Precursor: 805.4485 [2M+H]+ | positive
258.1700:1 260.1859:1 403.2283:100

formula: C20H30N6OS
smiles: CN1CC2CN(c3cc4c(nn3)CCN(C(=O)NCC3CCCS3)C4)CC2C1
instrument: Bruker timsTOF Pro 2
collision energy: 60 eV
ccs: 276.1
